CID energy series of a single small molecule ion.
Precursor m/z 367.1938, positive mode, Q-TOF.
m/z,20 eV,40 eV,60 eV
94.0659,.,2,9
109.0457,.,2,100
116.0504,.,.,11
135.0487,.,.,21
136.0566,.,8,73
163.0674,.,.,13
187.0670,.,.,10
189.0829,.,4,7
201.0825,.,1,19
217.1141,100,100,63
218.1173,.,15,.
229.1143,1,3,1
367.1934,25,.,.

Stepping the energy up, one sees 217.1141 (C13H14FN2+) lose its lead to 109.0457 (C7H6F+).
{"adduct": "[M+H]+", "formula": "C21H23FN4O", "smiles": "CC1CC(C#N)(C(=O)N2CC(C)(C)C2c2nccn2-c2ccc(F)cc2)C1"}
